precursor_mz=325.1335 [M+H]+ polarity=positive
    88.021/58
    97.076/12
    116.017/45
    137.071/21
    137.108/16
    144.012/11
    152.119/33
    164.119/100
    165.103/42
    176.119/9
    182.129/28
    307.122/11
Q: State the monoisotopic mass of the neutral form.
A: 324.1256
Q: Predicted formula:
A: C14H20N4O3S
Q: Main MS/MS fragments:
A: 164.119 C9H14N3+, 116.017 C4H6NOS+, 88.021 C3H6NS+
Q: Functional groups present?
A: amide; lactam; thioether; imidazole
Q: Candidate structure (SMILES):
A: CCn1ccnc1C1OCCC1NC(=O)CN1CSCC1=O
Q: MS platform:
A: Bruker timsTOF Pro 2
Q: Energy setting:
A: 40 eV
Q: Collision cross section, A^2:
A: 173.6
